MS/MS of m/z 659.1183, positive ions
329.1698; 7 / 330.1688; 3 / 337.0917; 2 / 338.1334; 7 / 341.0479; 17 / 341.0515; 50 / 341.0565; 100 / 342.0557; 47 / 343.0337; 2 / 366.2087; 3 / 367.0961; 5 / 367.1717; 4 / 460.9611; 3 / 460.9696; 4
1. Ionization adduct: [2M+Na]+
2. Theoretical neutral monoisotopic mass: 318.0638
3. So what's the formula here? C16H12F2N2OS
4. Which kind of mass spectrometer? Bruker timsTOF Pro 2
5. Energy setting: 40 eV
6. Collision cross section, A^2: 242.7
